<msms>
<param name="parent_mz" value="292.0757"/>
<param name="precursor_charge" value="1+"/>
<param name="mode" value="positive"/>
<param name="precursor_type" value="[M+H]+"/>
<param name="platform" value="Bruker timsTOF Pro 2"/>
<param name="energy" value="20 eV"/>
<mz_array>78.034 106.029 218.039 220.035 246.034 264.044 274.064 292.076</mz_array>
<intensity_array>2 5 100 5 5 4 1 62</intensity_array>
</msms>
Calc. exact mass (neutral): 291.0678. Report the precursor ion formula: C13H14N3O3S+. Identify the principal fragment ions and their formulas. 246.034 C11H8N3O2S+, 218.039 C10H8N3OS+, 106.029 C6H4NO+. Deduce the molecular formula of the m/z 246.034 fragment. C11H8N3O2S+. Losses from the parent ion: C2H6O (ethanol) to 246.034, C3H6O2 (C3H6O2 (methyl acetate or propionic acid)) to 218.039. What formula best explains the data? C13H13N3O3S. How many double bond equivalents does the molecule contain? 9. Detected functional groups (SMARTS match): ester; amide; pyridine; thiazole. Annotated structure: CCOC(=O)Cc1csc(NC(=O)c2ccccn2)n1.
